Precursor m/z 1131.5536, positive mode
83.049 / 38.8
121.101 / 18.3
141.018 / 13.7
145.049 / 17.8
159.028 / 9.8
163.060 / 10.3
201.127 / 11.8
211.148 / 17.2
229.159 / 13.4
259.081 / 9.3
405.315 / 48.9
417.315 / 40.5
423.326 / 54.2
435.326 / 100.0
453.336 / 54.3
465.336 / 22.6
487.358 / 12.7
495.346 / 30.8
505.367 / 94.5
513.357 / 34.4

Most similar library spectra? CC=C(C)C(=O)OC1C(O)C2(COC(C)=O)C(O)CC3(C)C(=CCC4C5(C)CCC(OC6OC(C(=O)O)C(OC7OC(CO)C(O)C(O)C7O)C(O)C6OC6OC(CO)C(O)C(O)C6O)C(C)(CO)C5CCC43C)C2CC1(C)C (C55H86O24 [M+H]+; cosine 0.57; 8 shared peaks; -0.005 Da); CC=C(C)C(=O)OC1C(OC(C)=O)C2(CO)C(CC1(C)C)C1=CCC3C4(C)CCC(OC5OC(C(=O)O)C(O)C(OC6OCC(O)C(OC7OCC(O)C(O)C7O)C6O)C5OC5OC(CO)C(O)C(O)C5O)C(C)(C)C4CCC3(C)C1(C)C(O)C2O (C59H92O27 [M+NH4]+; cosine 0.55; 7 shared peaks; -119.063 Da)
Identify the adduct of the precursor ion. [M+H]+
Calc. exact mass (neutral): 1130.5509
Best-fit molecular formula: C55H86O24
Determine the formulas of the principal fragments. 513.357 C32H49O5+, 495.346 C32H47O4+, 163.060 C6H11O5+, 159.028 C6H7O5+, 145.049 C6H9O4+, 141.018 C6H5O4+, 121.101 C9H13+, 83.049 C5H7O+
Interpret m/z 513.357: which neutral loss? C23H38O19
Class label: Prenol lipids / Terpene glycosides
Predicted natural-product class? Terpenoids / Triterpenoids / Oleanane triterpenoids
Annotated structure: CC=C(C)C(=O)OC1C(OC(C)=O)C2(CO)C(O)CC3(C)C(=CCC4C5(C)CCC(OC6OC(C(=O)O)C(OC7OC(CO)C(O)C(O)C7O)C(O)C6OC6OC(CO)C(O)C(O)C6O)C(C)(CO)C5CCC43C)C2CC1(C)C
Identify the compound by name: beta-Escin
Known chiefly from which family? Sapindaceae
MS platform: Orbitrap ID-X
Energy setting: 20% (normalized)
